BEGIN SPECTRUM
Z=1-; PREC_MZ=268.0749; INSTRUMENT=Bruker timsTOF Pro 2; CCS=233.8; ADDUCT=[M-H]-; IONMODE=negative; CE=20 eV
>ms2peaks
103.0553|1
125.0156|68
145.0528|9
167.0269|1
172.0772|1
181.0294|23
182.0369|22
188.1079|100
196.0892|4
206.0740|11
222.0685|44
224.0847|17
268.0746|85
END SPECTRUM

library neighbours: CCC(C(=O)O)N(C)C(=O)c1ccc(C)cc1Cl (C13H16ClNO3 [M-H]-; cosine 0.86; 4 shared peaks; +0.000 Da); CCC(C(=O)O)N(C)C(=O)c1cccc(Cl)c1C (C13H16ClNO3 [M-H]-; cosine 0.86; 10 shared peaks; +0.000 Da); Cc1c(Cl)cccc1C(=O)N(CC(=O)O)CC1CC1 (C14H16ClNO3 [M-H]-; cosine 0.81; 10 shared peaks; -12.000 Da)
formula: C13H16ClNO3
fragments: 224.0847 C12H15ClNO-; 222.0685 C12H13ClNO-; 206.0740 C12H13ClN-; 196.0892 C11H15ClN-; 188.1079 C12H14NO-; 182.0369 C9H9ClNO-; 145.0528 C9H7NO-; 125.0156 C7H6Cl-
neutral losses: CO2 (carbon dioxide) to 224.0847; CH2O2 (formic acid (or H2O + CO)) to 222.0685
groups: carboxylic acid, amide, benzene ring, aryl chloride
smiles: CCCN(CC(=O)O)C(=O)c1ccc(Cl)c(C)c1
